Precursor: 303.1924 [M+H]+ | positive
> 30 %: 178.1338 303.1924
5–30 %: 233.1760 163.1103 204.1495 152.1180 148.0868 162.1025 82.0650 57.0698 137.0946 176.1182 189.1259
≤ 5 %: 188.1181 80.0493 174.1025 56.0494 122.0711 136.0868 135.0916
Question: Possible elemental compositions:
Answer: C15H30N2S2 (+0.3 ppm), C15H22N6O (-1.3 ppm), C20H24F2 (+1.7 ppm), C17H25F3O (-2.1 ppm), C14H26N2O5 (+3.1 ppm); 7 CHNOPSFCl formulas within 5 ppm
Question: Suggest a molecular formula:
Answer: C15H22N6O
Question: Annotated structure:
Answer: CC(C)(C)c1ccc(N2CCN(Cc3ncon3)CC2)nn1
Question: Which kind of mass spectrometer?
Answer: Orbitrap ID-X, MSn scans merged into one pseudo-MS2
Question: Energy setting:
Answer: merged NCE 20/30/40/60
